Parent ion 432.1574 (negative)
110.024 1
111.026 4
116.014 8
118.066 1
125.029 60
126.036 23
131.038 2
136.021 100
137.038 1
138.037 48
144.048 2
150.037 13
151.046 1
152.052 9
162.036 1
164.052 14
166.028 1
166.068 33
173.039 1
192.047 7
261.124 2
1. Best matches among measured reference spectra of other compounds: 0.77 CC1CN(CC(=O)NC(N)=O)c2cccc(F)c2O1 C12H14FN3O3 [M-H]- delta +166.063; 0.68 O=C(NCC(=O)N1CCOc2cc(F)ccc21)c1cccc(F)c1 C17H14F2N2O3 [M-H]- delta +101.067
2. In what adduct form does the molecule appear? [M+HCOO]-
3. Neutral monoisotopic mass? 387.1594
4. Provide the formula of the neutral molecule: C20H22FN3O4
5. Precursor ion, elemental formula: C21H23FN3O6-
6. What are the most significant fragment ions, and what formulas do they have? 166.068 C9H9FNO-; 164.052 C9H7FNO-; 152.052 C8H7FNO-; 150.037 C8H5FNO-; 138.037 C7H5FNO-; 136.021 C7H3FNO-; 126.036 C6H5FNO-; 125.029 C6H4FNO-
7. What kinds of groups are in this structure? amide; aniline nitrogen; benzene ring; piperidine; furan; aryl fluoride
8. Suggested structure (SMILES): O=C(CN1CCOc2cc(F)ccc21)NC1CCN(C(=O)c2ccco2)CC1
9. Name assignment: 2-(7-fluoro-3,4-dihydro-2H-1,4-benzoxazin-4-yl)-N-[1-(furan-2-carbonyl)piperidin-4-yl]acetamide
10. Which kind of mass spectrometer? Bruker timsTOF Pro 2
11. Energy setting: 60 eV
12. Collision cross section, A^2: 204.3
